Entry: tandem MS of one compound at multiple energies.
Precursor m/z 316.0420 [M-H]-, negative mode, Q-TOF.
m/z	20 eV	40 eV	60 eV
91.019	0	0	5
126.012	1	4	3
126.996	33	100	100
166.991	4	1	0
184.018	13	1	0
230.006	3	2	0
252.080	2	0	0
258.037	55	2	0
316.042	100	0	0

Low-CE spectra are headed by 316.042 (C13H15ClNO4S-); high-CE spectra are headed by 126.996 (C6H4ClO-).
Fragments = 258.037 C11H13ClNO2S-, 184.018 C8H7ClNO2-, 126.996 C6H4ClO-
Formula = C13H16ClNO4S
Smiles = O=C(COc1ccc(Cl)cc1)NC1CCS(=O)(=O)CC1
